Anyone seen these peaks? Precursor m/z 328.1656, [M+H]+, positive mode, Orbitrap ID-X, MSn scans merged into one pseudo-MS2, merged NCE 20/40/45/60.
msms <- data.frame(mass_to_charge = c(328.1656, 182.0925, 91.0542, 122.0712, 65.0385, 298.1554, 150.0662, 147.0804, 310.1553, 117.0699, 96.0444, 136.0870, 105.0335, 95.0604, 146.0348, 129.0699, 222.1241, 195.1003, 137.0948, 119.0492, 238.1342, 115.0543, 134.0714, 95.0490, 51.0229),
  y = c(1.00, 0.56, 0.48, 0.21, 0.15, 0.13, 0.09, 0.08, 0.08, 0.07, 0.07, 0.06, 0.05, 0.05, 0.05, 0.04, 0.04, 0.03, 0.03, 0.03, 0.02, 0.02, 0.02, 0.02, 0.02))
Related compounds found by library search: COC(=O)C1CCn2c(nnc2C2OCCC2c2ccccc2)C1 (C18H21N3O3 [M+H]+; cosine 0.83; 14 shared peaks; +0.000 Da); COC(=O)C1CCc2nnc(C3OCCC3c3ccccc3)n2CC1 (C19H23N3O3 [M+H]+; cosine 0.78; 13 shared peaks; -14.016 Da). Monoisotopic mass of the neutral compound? 327.1583. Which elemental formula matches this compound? C18H21N3O3. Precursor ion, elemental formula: C18H22N3O3+. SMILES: n12c(nnc1C1OCCC1c1ccccc1)CCC(C(=O)OC)C2.
